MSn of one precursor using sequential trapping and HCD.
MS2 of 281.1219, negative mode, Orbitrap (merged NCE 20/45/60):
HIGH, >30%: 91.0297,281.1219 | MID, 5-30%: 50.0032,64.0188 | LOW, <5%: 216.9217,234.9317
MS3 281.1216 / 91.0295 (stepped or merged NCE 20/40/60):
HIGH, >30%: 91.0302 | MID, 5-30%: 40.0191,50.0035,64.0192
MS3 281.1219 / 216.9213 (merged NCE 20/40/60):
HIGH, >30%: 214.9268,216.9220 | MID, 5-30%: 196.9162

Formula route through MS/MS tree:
C13H15F2N4O-, minus C8H12F2N2O gives C5H3N2-
1. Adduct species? [M-H]-
2. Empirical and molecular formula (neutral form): C13H16F2N4O
3. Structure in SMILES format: N#Cc1ccc(C(=O)NC2CCN(CC(F)F)CC2)[nH]1
